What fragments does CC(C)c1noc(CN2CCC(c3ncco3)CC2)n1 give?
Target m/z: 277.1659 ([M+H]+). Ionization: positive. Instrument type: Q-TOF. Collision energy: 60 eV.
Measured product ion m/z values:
+++ (over 30%) at m/z 96.081, 122.061.
++ (5 to 30%) at m/z 78.034, 81.058, 93.058, 94.066, 110.060, 136.076.
CCS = 164.3
